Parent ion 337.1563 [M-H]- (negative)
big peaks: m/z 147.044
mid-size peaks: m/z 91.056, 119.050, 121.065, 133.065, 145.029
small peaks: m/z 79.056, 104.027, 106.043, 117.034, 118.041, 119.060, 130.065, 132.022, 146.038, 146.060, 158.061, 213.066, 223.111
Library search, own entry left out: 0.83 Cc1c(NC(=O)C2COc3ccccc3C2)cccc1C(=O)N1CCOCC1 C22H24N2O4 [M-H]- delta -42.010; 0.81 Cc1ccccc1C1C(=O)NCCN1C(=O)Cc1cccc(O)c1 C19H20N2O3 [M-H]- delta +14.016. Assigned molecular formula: C20H22N2O3. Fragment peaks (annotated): 147.044 C9H7O2-, 145.029 C9H5O2-, 91.056 C7H7-. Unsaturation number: 11. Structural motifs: amide; lactam; phenol; benzene ring; piperazine. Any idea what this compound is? 4-[2-(3-hydroxy-4-methylphenyl)acetyl]-3-(3-methylphenyl)piperazin-2-one. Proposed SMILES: Cc1cccc(C2C(=O)NCCN2C(=O)Cc2ccc(C)c(O)c2)c1. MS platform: Bruker timsTOF Pro 2. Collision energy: 60 eV. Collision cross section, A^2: 186.6.
